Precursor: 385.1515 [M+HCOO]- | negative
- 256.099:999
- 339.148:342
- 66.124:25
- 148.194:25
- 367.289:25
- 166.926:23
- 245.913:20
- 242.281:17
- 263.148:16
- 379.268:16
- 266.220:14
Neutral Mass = 340.1535
Formula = C18H20N4O3
Precursor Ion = C19H21N4O5-
Fragments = 339.148 C18H19N4O3-; 256.099 C15H14NO3-
Name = 1-(2-methyl-1-benzofuran-3-carbonyl)-3-[(1H-1,2,3-triazol-1-yl)methyl]piperidin-3-ol
Smiles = Cc1oc2ccccc2c1C(=O)N1CCCC(O)(Cn2ccnn2)C1
Instrument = Bruker timsTOF Pro 2
Collision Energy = stepped 20/40/60 eV
Ccs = 185.1
